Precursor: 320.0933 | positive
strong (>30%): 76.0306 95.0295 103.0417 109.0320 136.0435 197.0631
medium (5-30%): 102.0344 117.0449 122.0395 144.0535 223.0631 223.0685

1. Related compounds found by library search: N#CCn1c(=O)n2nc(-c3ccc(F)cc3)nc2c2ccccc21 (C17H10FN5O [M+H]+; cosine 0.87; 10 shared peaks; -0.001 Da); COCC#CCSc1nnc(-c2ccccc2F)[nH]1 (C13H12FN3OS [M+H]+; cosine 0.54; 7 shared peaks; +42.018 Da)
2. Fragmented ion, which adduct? [M+H]+
3. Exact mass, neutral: 319.0869
4. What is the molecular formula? C17H10FN5O
5. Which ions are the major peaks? 95.0295 C6H4F+
6. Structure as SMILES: N#CCn1c(=O)n2nc(-c3cccc(F)c3)nc2c2ccccc21
7. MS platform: Bruker timsTOF Pro 2
8. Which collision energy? 60 eV
9. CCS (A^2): 174.8
